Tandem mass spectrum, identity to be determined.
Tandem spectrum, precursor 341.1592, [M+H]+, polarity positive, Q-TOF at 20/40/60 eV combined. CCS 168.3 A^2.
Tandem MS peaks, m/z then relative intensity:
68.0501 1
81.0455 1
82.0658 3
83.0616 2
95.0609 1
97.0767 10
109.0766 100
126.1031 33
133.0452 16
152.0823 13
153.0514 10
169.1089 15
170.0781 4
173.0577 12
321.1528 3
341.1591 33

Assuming [M+H]+, subtracting the adduct gives 341.1592 - 1.0073 = 340.1519 Da for the neutral.
49 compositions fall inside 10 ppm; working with C16H19F3N4O (+2.4 ppm; RDBE 8).
Working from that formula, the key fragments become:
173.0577 C9H8F3+, loss of C7H12N4O
169.1089 C7H13N4O+, loss of C9H7F3
152.0823 C7H10N3O+, loss of C9H10F3N
133.0452 C9H6F+, loss of C7H14F2N4O
126.1031 C6H12N3+, loss of C10H8F3NO
109.0766 C6H9N2+, loss of C10H11F3N2O
97.0767 C5H9N2+, loss of C11H11F3N2O
Fragmentation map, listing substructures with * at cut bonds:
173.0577 *C(C)c1ccc(C(F)(F)F)cc1
169.1089 *NC(=O)NCCc1ccnn1C
152.0823 *C(=O)NCCc1ccnn1C
126.1031 *NCCc1ccnn1C
With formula C16H19F3N4O, the structure that explains the spectrum is CC(NC(=O)NCCc1ccnn1C)c1ccc(C(F)(F)F)cc1.
Isomers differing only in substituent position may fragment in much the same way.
